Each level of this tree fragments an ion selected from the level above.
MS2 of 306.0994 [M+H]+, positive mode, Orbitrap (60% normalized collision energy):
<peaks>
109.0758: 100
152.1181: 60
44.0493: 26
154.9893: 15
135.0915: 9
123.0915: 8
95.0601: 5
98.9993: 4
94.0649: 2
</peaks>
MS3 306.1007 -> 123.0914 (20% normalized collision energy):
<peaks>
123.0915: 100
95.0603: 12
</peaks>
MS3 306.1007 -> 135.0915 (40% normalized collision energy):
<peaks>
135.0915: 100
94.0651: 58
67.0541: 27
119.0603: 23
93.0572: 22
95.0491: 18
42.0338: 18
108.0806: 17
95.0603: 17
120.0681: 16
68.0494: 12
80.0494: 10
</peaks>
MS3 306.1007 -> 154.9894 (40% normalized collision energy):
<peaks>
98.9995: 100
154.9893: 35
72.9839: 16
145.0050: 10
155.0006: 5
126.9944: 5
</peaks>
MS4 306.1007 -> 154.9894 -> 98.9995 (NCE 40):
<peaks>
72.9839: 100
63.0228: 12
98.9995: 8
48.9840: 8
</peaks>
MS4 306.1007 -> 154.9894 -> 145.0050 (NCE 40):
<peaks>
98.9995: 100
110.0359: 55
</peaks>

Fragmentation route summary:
C15H17ClN3O2+ -(C8H6ClNO2)-> C7H11N2+
C15H17ClN3O2+ -(C7H6ClNO2)-> C8H11N2+
C15H17ClN3O2+ -(C8H13N3)-> C7H4ClO2+ -(C2O2)-> C5H4Cl+
Q: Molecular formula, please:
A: C15H16ClN3O2
Q: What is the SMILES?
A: Cn1ncc2c1CCCN(C(=O)c1ccc(Cl)cc1O)C2
